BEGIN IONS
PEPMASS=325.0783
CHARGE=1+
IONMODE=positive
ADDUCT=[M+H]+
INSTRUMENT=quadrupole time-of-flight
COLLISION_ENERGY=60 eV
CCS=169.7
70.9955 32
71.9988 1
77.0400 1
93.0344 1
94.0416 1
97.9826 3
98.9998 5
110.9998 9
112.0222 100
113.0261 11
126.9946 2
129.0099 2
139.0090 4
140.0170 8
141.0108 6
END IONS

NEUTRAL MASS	324.0699
PRECURSOR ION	C15H18ClN2O2S+
FRAGMENTS	141.0108 C7H6ClO+; 140.0170 C6H6NOS+; 112.0222 C5H6NS+; 110.9998 C6H4Cl+; 98.9998 C5H4Cl+
FORMULA	C15H17ClN2O2S
RDBE	8
GROUPS	amide, benzene ring, thiazole, aryl chloride
SMILES	c1(Cl)ccc(OC(C)CNC(=O)Cc2csc(C)n2)cc1
